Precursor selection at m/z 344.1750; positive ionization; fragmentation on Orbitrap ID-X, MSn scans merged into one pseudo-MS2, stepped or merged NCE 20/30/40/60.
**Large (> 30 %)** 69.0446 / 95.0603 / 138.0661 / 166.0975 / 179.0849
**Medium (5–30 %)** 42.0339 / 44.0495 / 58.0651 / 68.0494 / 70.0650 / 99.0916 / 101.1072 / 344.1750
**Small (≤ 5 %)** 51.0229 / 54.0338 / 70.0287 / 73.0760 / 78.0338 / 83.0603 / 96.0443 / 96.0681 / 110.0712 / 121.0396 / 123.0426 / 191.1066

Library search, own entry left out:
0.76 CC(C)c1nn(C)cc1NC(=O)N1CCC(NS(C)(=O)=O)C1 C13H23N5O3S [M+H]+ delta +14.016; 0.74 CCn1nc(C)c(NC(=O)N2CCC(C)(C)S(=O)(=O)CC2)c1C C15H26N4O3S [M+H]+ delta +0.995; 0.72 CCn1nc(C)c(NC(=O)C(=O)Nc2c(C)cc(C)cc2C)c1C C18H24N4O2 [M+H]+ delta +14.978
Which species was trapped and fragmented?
[M+H]+
Assigned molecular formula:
C14H25N5O3S
Peak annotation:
179.0849 C6H15N2O2S+, 166.0975 C8H12N3O+, 138.0661 C6H8N3O+, 95.0603 C5H7N2+, 69.0446 C3H5N2+
Structure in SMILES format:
CCn1nc(C)c(NC(=O)N2CCCN(S(C)(=O)=O)CC2)c1C
